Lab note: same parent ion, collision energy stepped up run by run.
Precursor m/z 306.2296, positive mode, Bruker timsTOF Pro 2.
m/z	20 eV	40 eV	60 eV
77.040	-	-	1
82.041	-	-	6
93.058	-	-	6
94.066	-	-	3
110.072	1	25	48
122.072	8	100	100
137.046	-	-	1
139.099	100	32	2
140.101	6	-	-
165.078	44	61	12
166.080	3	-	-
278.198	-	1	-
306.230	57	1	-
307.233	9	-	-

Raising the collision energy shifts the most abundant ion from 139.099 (C6H11N4+) to 122.072 (C6H8N3+).
Q: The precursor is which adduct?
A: [M+H]+
Q: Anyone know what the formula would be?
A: C16H27N5O
Q: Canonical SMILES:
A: CC(C)CC1(CNC(=O)NCc2nnc3n2CCC3)CCC1
